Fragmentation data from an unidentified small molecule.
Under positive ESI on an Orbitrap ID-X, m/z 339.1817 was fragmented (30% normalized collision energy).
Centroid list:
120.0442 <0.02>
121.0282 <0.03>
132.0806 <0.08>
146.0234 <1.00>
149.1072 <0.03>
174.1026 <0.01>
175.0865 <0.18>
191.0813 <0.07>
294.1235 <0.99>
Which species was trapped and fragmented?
[M+H]+
Precursor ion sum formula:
C19H23N4O2+
Fragment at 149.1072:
C9H13N2+
Q: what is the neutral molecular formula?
C19H22N4O2
Which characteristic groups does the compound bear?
amide; urea; benzene ring; pyridine; pyrrolidine
Structure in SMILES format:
CCNC(=O)c1ccc(NC(=O)N2CCCC2c2cccnc2)cc1
